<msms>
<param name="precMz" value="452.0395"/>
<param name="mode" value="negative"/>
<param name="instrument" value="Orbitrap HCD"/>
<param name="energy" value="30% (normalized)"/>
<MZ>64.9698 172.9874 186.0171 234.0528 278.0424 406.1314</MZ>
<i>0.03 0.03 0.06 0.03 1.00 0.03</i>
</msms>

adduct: [M-H]-
candidate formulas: C14H13F2N3O12 (+0.1 ppm), C22H11N7OS2 (+0.3 ppm), C18H13F6NO4S (-0.4 ppm), C21H7N7O6 (+2.2 ppm), C13H16F5N3O5S2 (+3.6 ppm); 184 CHNOPSFCl formulas within 5 ppm
formula: C18H13F6NO4S
precursor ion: C18H12F6NO4S-
fragments: 186.0171 C8H3F3NO-
class: Benzenoids > Benzene and substituted derivatives > Diphenylethers
smiles: N#Cc1c(Oc2cccc(OS(=O)(=O)CCCC(F)(F)F)c2)cccc1C(F)(F)F
name: BAY 59-3074
